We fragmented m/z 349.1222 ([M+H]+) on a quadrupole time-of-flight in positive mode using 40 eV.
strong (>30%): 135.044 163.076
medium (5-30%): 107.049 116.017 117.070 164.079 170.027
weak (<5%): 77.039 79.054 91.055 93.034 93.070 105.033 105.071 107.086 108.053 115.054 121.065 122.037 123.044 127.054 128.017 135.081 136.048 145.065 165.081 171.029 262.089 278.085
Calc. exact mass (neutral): 348.1144. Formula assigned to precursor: C17H21N2O4S+. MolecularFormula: C17H20N2O4S. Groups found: amide; benzene ring; thiazole. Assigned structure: Cc1csc(=O)n1CCC(=O)NCc1cccc2c1OCCCO2. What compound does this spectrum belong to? N-[(3,4-dihydro-2H-1,5-benzodioxepin-6-yl)methyl]-3-(4-methyl-2-oxo-2,3-dihydro-1,3-thiazol-3-yl)propanamide.
